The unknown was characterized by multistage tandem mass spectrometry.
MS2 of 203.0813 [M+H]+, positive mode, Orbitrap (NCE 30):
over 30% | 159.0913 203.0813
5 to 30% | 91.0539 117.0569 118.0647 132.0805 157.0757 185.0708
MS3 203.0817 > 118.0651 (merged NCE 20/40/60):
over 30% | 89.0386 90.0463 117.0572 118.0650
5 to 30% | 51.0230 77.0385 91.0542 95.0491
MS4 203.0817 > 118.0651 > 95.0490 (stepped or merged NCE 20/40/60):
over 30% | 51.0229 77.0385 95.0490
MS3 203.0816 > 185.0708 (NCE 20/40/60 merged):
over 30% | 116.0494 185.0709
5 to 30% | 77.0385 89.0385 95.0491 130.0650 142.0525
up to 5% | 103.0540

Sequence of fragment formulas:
C11H11N2O2+ -(H2O)-> C11H9N2O+
Formula	C11H10N2O2
Smiles	Cn1ncc(C(=O)O)c1-c1ccccc1
